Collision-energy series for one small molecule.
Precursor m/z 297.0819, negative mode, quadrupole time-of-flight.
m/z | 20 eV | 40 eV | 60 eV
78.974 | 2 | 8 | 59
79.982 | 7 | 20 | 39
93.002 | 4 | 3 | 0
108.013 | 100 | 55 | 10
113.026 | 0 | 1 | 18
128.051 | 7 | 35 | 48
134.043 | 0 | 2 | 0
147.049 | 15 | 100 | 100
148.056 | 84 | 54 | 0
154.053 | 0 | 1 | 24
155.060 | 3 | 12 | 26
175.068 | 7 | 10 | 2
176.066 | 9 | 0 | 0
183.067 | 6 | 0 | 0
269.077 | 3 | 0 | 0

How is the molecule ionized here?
[M-H]-
Deduce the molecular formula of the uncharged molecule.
C12H15FN4O2S
Enter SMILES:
CCS(=O)(=O)NCc1cn(-c2c(C)cccc2F)nn1
